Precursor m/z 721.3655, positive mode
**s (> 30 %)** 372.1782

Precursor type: [2M+Na]+. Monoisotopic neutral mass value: 349.1889. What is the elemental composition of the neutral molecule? C19H27NO5. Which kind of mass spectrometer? Bruker timsTOF Pro 2. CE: stepped 20/40/60 eV. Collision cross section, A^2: 258.2.
